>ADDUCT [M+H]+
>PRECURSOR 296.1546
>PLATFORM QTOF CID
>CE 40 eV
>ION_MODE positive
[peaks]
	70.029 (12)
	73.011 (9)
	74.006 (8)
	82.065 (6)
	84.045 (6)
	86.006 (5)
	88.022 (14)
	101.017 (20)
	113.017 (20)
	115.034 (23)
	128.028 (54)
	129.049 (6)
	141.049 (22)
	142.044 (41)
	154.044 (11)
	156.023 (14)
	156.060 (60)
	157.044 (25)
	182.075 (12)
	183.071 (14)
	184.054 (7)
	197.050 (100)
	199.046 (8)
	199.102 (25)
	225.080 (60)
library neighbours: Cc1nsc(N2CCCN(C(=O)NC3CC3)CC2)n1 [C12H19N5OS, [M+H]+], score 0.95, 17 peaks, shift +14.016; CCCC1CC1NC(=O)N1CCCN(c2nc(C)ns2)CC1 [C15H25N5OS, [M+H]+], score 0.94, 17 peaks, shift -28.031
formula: C13H21N5OS
fragments: 225.080 C9H13N4OS+; 197.050 C7H9N4OS+; 156.060 C6H10N3S+
groups: urea
name: 4-(3-methyl-1,2,4-thiadiazol-5-yl)-N-(2-methylcyclopropyl)-1,4-diazepane-1-carboxamide
smiles: Cc1nsc(N2CCCN(C(=O)NC3CC3C)CC2)n1
